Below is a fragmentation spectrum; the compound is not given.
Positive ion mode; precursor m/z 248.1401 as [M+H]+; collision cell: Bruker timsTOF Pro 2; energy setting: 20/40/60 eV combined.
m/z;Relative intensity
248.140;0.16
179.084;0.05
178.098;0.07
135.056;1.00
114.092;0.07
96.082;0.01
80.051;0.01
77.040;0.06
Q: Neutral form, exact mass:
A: 247.1321
Q: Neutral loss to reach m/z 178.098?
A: C4H6O
Q: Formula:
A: C13H17N3O2
Q: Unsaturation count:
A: 7
Q: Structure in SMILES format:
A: O=C(c1n[nH]c2c1CCC2)N1CCOCC12CC2
